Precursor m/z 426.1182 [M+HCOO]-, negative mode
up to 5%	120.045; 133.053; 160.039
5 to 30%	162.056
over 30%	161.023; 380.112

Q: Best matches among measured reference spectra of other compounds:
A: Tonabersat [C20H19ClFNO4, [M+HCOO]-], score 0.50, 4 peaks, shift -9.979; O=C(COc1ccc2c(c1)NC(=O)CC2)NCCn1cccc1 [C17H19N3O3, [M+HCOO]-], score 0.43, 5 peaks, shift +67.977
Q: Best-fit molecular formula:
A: C19H18F3NO4
Q: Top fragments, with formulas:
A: 380.112 C19H17F3NO4-; 162.056 C9H8NO2-; 161.023 C7H4F3O-; 120.045 C7H6NO-
Q: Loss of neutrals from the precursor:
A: CH2O2 (formic acid from the adduct) to 380.112
Q: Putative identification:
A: 7-{2-hydroxy-3-[2-(trifluoromethyl)phenoxy]propoxy}-1,2,3,4-tetrahydroquinolin-2-one
Q: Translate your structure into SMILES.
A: c1(OCC(O)COc2ccc3c(c2)NC(=O)CC3)ccccc1C(F)(F)F
Q: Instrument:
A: Bruker timsTOF Pro 2
Q: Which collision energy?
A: stepped 20/40/60 eV
Q: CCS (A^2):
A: 193.4
